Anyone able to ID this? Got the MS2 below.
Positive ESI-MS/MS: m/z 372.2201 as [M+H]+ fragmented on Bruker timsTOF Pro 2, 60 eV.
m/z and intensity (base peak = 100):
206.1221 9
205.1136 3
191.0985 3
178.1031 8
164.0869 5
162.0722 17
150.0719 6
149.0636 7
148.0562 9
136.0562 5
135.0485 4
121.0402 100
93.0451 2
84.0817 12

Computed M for [M+H]+: 372.2201 - 1.0073 = 371.2128
Formula: C20H26FN5O, +1.8 ppm, RDBE 10 (one of 40 candidates at 10 ppm).
With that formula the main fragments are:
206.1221 C12H15FN2+, loss of C8H12N3O
178.1031 C11H13FN+, loss of C9H14N4O
162.0722 C10H9FN+, loss of C10H18N4O
149.0636 C9H8FN+, loss of C11H19N4O
148.0562 C9H7FN+, loss of C11H20N4O
121.0402 C6H5N2O+, loss of C14H22FN3
84.0817 C5H10N+, loss of C15H17FN4O
Fragment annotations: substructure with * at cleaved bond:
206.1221 *c1cc(F)ccc1N1CCN(CC)CC1
121.0402 *C(=O)Nc1cccnc1
It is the C20H26FN5O compound drawn as CCN1CCN(c2ccc(F)cc2C(C)NC(=O)Nc2cccnc2)CC1.
